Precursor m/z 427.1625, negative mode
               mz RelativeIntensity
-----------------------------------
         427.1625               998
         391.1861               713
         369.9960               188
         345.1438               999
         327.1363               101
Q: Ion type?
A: [M+Cl]-
Q: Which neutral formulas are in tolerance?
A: C16H30ClFN6S (+1.5 ppm), C14H32ClF2N4O2P (+2.9 ppm), C20H28N2O6 (-4.2 ppm); 43 CHNOPSFCl formulas within 5 ppm
Q: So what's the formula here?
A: C20H28N2O6
Q: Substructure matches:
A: ester, amide, phenol, benzene ring, epoxide
Q: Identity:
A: JPM-OEt
Q: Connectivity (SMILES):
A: CCOC(=O)C1OC1C(=O)NC(CC(C)C)C(=O)NCCc1ccc(O)cc1
Q: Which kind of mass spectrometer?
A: Orbitrap ID-X
Q: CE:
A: NCE 15
